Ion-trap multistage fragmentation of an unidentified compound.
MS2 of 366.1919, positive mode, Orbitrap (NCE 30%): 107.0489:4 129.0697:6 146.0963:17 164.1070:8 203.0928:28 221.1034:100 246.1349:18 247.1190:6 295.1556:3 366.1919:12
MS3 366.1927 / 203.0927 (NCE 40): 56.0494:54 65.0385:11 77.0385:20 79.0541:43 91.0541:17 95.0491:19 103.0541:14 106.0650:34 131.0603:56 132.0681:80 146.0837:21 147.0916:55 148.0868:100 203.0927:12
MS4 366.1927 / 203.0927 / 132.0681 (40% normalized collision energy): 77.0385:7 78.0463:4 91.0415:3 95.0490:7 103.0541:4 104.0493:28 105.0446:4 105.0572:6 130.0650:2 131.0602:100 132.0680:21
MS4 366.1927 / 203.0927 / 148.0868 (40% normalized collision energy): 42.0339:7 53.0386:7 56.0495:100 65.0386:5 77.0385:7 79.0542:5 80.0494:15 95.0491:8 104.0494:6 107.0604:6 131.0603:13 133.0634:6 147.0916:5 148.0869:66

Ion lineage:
C20H24N5O2+, minus C10H13NO gives C10H11N4O+, minus C2HNO gives C8H10N3+
- Which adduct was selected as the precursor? [M+H]+
- What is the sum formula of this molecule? C20H23N5O2
- Translate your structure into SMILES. Cc1nn(C)c(C)c1-c1cc(C(=O)N2CCOC(c3ccccc3)C2)[nH]n1
